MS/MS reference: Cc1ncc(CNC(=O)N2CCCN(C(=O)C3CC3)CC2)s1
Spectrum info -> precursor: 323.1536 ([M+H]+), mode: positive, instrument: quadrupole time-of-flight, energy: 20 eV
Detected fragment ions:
BIG PEAKS [>30%]: 212.1404,112.0220,169.1342,323.1549,195.1135. MID-SIZE PEAKS [5-30%]: 127.0873,224.1400,101.1079. SMALL PEAKS [<5%]: 126.0918,100.0219.
CCS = 167.5
